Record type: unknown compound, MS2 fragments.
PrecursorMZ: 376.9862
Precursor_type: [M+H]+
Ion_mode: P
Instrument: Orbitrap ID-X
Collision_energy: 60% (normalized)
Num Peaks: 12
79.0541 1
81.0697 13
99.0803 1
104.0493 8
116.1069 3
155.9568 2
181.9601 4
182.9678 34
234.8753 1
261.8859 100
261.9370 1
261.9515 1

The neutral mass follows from [M+H]+ as 376.9862 - 1.0073 = 375.9789 Da.
Allowing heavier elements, C13H18Br2N2O fits at +0.9 ppm (RDBE 5).
Main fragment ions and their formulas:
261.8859 C7H6Br2N+, loss of C6H13NO
182.9678 C7H6BrN+, loss of C6H13BrNO
181.9601 C7H5BrN+, loss of C6H14BrNO
116.1069 C6H14NO+, loss of C7H5Br2N
81.0697 C6H9+, loss of C7H10Br2N2O
Product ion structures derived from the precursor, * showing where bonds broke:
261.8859 *Cc1cc(Br)cc(Br)c1N
116.1069 *NC1CCC(O)CC1
81.0697 *C1CCC(*)CC1
Any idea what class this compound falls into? Phenylmethylamines
Output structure Nc1c(Br)cc(Br)cc1CNC1CCC(O)CC1, formula C13H18Br2N2O.
Alternative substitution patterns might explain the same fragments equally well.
